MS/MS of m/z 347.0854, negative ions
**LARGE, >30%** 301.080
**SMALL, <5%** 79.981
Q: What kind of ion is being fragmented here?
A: [M+HCOO]-
Q: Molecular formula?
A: C11H18N4O2S2
Q: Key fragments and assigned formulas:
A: 301.080 C11H17N4O2S2-
Q: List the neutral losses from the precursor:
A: CH2O2 (formic acid from the adduct) to 301.080
Q: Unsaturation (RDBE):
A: 5
Q: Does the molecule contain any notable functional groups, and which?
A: sulfonamide; piperidine
Q: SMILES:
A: NS(=O)(=O)CC1CCCN(c2nc(C3CC3)ns2)C1
Q: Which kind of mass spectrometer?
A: Orbitrap ID-X
Q: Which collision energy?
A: NCE 15%
